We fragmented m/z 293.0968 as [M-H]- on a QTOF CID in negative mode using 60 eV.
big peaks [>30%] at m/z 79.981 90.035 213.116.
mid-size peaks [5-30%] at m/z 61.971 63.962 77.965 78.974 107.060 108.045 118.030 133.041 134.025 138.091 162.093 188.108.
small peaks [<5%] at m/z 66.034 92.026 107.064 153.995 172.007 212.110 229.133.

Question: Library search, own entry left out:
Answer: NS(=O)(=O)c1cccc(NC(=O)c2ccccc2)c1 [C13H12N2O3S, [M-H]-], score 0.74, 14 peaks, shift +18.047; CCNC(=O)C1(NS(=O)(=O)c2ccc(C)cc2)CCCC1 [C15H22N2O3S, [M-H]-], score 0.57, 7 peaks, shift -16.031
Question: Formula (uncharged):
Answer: C14H18N2O3S
Question: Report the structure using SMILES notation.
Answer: NS(=O)(=O)c1cccc(NC(=O)C23CCC(CC2)C3)c1
Question: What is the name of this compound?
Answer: N-(3-sulfamoylphenyl)bicyclo[2.2.1]heptane-1-carboxamide
